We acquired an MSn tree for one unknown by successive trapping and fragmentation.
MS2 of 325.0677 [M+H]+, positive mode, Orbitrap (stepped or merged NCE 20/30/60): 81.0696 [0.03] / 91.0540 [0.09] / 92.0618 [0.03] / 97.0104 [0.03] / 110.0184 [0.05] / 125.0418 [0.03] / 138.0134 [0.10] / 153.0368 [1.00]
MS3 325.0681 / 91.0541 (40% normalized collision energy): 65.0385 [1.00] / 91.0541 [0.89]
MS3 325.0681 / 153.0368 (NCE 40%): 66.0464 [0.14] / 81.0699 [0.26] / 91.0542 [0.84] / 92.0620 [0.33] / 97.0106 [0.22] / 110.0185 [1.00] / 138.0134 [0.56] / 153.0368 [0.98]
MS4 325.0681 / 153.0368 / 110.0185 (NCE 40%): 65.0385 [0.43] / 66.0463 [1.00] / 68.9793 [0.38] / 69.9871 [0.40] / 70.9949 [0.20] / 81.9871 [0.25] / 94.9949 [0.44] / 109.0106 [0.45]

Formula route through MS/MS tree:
C14H17N2O3S2+, minus C6H8N2O2S gives C8H9OS+, minus C2H3O gives C6H6S+
{"formula": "C14H16N2O3S2", "smiles": "CCc1sc(C(=O)NCc2nc(C)c(C(=O)O)s2)cc1C"}
